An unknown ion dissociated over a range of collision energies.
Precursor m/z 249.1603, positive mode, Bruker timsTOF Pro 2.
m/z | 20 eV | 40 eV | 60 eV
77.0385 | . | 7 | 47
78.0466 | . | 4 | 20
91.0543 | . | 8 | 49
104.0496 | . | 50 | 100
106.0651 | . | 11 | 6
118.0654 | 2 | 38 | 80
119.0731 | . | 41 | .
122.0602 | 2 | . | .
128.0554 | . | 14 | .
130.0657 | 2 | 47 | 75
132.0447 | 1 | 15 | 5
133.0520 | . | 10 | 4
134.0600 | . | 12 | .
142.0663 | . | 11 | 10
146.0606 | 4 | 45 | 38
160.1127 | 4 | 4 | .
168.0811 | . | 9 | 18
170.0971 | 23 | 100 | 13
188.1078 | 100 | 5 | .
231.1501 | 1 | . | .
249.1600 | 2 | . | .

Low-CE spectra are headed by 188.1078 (C12H14NO+); high-CE spectra are headed by 104.0496 (C7H6N+).
Which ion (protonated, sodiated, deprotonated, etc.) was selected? [M+H]+. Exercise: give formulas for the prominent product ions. 188.1078 C12H14NO+, 170.0971 C12H12N+, 168.0811 C12H10N+, 146.0606 C9H8NO+, 142.0663 C10H8N+, 134.0600 C8H8NO+, 133.0520 C8H7NO+, 132.0447 C8H6NO+. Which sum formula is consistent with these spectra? C14H20N2O2. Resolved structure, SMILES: C=CCCCNc1ccccc1C(=O)NCCO.
